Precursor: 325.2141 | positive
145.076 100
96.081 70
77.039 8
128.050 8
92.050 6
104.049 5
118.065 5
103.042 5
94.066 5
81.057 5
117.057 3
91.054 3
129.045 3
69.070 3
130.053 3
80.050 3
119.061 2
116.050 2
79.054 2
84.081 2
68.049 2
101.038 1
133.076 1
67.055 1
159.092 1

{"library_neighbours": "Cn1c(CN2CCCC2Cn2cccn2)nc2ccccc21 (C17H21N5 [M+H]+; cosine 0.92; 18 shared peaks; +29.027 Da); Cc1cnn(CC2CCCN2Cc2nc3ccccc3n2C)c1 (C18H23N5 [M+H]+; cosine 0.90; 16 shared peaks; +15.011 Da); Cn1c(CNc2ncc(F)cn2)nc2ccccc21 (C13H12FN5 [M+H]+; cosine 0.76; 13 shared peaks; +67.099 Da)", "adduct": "[M+H]+", "formula": "C18H24N6", "precursor_ion": "C18H25N6+", "fragments": "145.076 C9H9N2+; 129.045 C8H5N2+; 128.050 C9H6N+; 96.081 C6H10N+; 94.066 C6H8N+; 81.057 C5H7N+; 77.039 C6H5+", "groups": "tertiary amine; benzene ring; pyrrolidine; imidazole", "smiles": "Cc1nc(C)n(CC2CCCN2Cc2nc3ccccc3n2C)n1", "instrument": "Bruker timsTOF Pro 2", "collision_energy": "60 eV", "ccs": "175.8"}
